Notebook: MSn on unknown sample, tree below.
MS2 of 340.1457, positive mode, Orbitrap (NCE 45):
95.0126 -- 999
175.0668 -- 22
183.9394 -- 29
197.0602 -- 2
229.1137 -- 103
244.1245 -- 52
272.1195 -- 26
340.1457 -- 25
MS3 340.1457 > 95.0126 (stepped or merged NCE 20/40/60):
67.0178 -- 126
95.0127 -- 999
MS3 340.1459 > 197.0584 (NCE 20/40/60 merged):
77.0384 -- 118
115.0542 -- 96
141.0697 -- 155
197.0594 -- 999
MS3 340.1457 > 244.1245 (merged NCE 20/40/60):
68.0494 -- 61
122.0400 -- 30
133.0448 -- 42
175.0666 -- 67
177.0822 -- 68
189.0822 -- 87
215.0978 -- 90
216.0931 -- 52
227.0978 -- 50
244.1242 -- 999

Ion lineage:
C19H19FN3O2+ -(C14H16FN3)-> C5H3O2+
C19H19FN3O2+ -(C8H12FO)-> C11H7N3O+
C19H19FN3O2+ -(C5H4O2)-> C14H15FN3+
Precursor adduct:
[M+H]+
Q: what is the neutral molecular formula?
C19H18FN3O2
Give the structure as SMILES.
O=C(c1ccoc1)N1CCCC(c2cc(-c3ccc(F)cc3)n[nH]2)C1
Which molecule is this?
3-[3-(4-FLUOROPHENYL)-1H-PYRAZOL-5-YL]-1-(FURAN-3-CARBONYL)PIPERIDINE
